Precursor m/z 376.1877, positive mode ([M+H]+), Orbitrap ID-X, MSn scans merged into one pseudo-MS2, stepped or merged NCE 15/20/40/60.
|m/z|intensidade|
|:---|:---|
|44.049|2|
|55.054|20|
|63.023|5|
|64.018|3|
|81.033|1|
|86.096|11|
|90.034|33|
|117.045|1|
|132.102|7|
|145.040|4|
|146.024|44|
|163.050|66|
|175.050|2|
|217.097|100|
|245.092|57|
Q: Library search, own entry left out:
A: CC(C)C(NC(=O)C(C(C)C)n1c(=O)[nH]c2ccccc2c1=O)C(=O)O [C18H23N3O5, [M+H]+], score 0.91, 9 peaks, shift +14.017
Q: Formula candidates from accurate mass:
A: C16H32ClF2NO2S (-1.6 ppm), C18H30ClNO5 (-2.2 ppm), C19H25N3O5 (+2.7 ppm), C19H25F4NO2 (-4.6 ppm), C14H31FNO7P (-4.8 ppm); 36 CHNOPSFCl formulas within 5 ppm
Q: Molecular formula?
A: C19H25N3O5
Q: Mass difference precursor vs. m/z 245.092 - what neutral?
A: C6H13NO2
Q: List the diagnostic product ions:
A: 86.096 = leucine/isoleucine immonium
Q: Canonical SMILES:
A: CC(C)CC(NC(=O)C(C(C)C)n1c(=O)[nH]c2ccccc2c1=O)C(=O)O
Q: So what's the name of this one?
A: EiM07-17670
